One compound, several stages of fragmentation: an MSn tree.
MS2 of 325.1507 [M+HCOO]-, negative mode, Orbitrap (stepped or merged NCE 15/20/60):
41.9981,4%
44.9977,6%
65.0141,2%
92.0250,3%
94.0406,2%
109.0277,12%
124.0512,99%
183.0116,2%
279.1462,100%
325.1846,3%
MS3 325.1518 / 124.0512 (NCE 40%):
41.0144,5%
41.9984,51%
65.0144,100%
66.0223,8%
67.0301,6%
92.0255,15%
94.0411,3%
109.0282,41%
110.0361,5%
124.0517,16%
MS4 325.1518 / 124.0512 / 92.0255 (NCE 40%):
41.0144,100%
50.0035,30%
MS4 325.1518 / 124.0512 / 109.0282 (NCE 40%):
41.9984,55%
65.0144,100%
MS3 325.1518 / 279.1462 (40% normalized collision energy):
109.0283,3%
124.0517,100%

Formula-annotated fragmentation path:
C14H21N4O5-, minus C9H15NO4 gives C5H6N3O-, minus CH4O gives C4H2N3-
C14H21N4O5-, minus C9H15NO4 gives C5H6N3O-, minus CH3 gives C4H3N3O-
C14H21N4O5-, minus CH2O2 gives C13H19N4O3-
Proposed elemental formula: C13H20N4O3. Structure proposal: COc1nccc(NC(=O)NC2CCOC(C)(C)C2)n1.
